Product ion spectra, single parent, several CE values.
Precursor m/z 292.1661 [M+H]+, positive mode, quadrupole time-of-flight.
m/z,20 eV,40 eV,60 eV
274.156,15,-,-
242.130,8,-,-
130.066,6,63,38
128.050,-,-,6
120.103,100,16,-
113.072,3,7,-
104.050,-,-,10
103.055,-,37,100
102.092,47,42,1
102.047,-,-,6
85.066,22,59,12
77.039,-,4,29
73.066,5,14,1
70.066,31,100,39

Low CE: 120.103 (C5H14NO2+) most intense. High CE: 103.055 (C8H7+) most intense.
1. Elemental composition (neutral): C15H21N3O3
2. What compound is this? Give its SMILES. COCC(C)(O)CNC(=O)NC(C)c1cccc(C#N)c1
